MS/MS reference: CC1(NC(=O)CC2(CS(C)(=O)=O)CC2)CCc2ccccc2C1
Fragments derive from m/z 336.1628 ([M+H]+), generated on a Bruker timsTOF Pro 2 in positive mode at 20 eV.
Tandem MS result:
30-100%: 145.102 175.043 192.070
5-30%: 147.049 177.040 194.066 336.164
0-5%: 112.076 149.043
CCS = 174.6
